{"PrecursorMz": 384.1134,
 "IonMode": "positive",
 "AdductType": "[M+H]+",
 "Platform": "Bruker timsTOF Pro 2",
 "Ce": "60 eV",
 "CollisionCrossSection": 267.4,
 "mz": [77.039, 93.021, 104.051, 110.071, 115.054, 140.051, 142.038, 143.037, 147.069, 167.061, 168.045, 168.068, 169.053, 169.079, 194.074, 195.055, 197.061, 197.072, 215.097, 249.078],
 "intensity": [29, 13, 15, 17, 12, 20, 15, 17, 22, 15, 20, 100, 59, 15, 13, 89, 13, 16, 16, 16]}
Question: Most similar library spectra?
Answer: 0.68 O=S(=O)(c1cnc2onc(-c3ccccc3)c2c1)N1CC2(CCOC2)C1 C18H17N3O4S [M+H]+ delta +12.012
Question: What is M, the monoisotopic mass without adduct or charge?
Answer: 383.1052
Question: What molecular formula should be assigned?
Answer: C18H17N5O3S
Question: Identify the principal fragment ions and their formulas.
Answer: 197.072 C12H9N2O+, 167.061 C11H7N2+, 110.071 C5H8N3+, 77.039 C6H5+
Question: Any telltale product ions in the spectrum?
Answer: 77.039 = phenyl
Question: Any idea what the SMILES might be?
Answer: CC(C)n1ccc(NS(=O)(=O)c2cnc3onc(-c4ccccc4)c3c2)n1
